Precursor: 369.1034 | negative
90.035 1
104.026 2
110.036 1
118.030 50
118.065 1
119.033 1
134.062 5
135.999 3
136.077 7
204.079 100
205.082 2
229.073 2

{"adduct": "[M-H]-", "candidate_formulas": "C19H24Cl2O3 (+1.2 ppm), C18H18N4O3S (+1.9 ppm), C15H19F5N2OS (-8.5 ppm); 124 CHNOPSFCl formulas within 10 ppm", "formula": "C18H18N4O3S", "groups": "methoxy; urea; benzene ring; furan", "smiles": "COc1ccc(-c2nnc(NC(=O)N3CCCc4occc4C3)s2)cc1", "instrument": "Bruker timsTOF Pro 2", "collision_energy": "60 eV", "ccs": "197.4"}
